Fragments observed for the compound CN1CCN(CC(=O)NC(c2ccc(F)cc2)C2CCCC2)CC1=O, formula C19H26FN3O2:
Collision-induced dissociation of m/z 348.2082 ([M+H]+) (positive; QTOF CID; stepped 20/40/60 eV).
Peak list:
m/z (Th)	Rel. Int.	annotation
83.0304	38
99.0928	81	C5H11N2+
109.0456	1000	C7H6F+
127.0873	91	C6H11N2O+
135.0615	40	C9H8F+
144.1140	78	C6H14N3O+
172.1086	231	C7H14N3O2+
177.1080	271	C12H14F+
320.2137	33	C18H27FN3O+
348.2091	64	C19H27FN3O2+
